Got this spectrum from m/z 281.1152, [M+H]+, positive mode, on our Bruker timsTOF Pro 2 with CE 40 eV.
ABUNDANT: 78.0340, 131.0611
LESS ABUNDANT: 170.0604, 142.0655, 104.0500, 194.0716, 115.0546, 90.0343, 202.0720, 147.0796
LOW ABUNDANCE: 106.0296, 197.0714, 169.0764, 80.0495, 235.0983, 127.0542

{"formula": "C14H12N6O", "groups": "amide; benzene ring; pyridine", "smiles": "Cc1nnnn1-c1cccc(NC(=O)c2ccccn2)c1"}
